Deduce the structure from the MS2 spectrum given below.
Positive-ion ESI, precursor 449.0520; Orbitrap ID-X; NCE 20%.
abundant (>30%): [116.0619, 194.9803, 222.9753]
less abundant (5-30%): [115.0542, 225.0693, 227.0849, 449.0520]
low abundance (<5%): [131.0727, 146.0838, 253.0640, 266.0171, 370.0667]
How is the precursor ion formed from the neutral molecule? [M+H]+
Which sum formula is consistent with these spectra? C20H21BrN2O3S
Anyone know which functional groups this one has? amide; aniline nitrogen; sulfonamide; benzene ring; aryl bromide
Give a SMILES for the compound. CS(=O)(=O)N1CCN(C(=O)C2(c3cccc(Br)c3)CC2)Cc2ccccc21
